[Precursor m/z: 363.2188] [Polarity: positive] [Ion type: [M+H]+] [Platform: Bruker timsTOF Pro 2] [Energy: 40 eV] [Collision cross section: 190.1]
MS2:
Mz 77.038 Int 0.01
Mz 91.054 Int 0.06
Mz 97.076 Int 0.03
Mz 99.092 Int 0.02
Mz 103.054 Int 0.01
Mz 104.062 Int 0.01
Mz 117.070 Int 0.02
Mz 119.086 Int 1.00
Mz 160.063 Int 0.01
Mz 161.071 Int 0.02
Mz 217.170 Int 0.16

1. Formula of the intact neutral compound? C22H26N4O
2. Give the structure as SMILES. Cc1ccc(C)c(CN2CCN(Cc3nc4ccccc4c(=O)[nH]3)CC2)c1
